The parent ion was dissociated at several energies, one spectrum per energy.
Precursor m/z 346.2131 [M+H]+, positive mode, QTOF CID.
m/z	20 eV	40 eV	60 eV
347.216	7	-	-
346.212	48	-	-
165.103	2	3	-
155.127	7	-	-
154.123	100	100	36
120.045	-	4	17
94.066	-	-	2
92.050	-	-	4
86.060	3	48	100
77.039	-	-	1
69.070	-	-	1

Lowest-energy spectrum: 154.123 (C9H16NO+) on top. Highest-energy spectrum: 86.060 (C4H8NO+) on top.
FORMULA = C19H27N3O3
SMILES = CCNC(=O)c1ccc(NC(=O)C2COCCN2CC2CCC2)cc1
